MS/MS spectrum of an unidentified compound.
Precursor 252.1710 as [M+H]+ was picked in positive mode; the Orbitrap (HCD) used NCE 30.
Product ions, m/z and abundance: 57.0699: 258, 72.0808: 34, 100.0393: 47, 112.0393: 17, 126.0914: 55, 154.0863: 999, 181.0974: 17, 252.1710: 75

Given [M+H]+, one obtains M = 252.1710 - 1.0073 = 251.1637 Da.
3 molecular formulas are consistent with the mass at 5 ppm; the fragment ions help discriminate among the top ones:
C13H21N3O2 +1.4 ppm, 100%
C10H22FN3O3 -3.2 ppm, 20%
C8H22ClN7 +4.8 ppm, 20%
The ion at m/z 126.0914 discriminates the candidates: C13H21N3O2 gives C7H12NO+, while C8H22ClN7 offers no subformula.
Formula C13H21N3O2 matches the most product ion signal (+1.4 ppm, 5 rings plus double bonds).
Peak-by-peak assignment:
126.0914 C7H12NO+, loss of C6H10N2O
72.0808 C4H10N+, loss of C9H12N2O2
57.0699 C4H9+, loss of C9H13N3O2; butyl cation
The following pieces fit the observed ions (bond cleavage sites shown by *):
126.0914 *CCC(=O)N1CCCC1
72.0808 *N1CCCC1
57.0699 *C(C)(C)C
Verdict: 3-(3-tert-butyl-1,2,4-oxadiazol-5-yl)-1-(pyrrolidin-1-yl)propan-1-one, formula C13H21N3O2, SMILES N1(C(=O)CCc2nc(C(C)(C)C)no2)CCCC1.
